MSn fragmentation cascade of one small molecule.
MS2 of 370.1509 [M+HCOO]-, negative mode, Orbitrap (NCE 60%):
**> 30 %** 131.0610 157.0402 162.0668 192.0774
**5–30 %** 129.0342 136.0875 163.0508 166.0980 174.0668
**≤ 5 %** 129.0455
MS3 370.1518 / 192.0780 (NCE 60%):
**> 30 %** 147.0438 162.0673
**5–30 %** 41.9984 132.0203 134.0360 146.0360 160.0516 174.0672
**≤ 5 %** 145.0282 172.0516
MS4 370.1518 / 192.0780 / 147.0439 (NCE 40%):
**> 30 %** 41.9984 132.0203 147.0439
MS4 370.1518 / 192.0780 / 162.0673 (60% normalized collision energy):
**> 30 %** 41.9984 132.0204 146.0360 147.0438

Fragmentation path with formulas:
C18H20N5O4-, minus C9H10N2O2 gives C9H10N3O2-, minus C2H5O gives C7H5N3O-
C18H20N5O4-, minus C9H10N2O2 gives C9H10N3O2-, minus CH2O gives C8H8N3O-
Suggest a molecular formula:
C17H19N5O2
Name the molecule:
2-(1H-indazol-6-yl)-N-[5-(oxan-4-yl)-1H-pyrazol-3-yl]acetamide
Deduced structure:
O=C(Cc1ccc2cn[nH]c2c1)Nc1cc(C2CCOCC2)[nH]n1
